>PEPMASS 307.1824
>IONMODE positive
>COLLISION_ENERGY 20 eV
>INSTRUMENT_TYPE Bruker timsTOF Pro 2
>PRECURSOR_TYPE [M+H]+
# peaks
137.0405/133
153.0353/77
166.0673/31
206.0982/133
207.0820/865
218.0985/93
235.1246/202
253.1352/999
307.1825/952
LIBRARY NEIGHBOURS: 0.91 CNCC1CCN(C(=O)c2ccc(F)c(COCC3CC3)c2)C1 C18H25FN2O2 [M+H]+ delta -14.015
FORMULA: C17H23FN2O2
NAME: 1-(1-{3-[(cyclopropylmethoxy)methyl]-4-fluorobenzoyl}pyrrolidin-3-yl)methanamine
SMILES: NCC1CCN(C(=O)c2ccc(F)c(COCC3CC3)c2)C1
